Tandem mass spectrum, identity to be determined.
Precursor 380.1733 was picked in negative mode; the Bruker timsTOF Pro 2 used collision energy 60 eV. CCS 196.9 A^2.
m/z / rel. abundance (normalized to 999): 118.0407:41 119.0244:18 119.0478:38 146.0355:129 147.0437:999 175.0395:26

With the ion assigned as [M-H]-, the free molecule has mass 380.1733 + 1.0073 = 381.1806.
Formula: C20H23N5O3, +1.3 ppm, RDBE 12 (one of 59 candidates at 10 ppm).
What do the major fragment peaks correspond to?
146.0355 C7H4N3O-, loss of C13H18N2O2
118.0407 C6H4N3-, loss of C14H18N2O3
Correct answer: Cn1ncc2c(O)c(C(=O)NC(CN3CCOCC3)c3ccccc3)cnc21 with formula C20H23N5O3
